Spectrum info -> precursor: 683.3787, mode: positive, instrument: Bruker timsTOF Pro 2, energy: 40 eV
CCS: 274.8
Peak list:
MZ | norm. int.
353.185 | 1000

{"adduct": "[2M+Na]+", "formula": "C19H26N2O3", "precursor_ion": "C38H52N4NaO6+"}
